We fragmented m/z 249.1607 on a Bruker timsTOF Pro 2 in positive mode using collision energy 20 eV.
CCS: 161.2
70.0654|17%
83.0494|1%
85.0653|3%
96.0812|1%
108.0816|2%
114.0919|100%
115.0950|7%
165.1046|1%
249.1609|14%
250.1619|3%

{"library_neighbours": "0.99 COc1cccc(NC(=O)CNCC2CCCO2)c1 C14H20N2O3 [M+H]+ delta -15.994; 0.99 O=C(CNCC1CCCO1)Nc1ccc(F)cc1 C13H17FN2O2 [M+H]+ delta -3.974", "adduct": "[M+H]+", "formula": "C14H20N2O2", "groups": "amide, secondary amine, benzene ring", "smiles": "Cc1ccccc1NC(=O)CNCC1CCCO1"}
